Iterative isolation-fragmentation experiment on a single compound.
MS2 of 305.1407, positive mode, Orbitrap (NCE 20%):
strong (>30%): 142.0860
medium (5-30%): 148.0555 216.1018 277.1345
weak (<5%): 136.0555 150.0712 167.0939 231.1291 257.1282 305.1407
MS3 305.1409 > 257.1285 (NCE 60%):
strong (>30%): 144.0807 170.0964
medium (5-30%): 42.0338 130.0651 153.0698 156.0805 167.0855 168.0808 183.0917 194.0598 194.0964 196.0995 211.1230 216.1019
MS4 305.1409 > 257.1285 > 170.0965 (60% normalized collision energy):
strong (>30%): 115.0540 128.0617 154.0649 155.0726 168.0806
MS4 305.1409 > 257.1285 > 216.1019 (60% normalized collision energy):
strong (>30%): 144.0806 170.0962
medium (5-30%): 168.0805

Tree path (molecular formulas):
C15H18FN4O2+ -(FHN2)-> C15H17N2O2+ -(C2H3N)-> C13H14NO2+
ADDUCT	[M+H]+
FORMULA	C15H17FN4O2
SMILES	O=C(O)C1CCN(Cc2cnnn2-c2ccccc2F)CC1
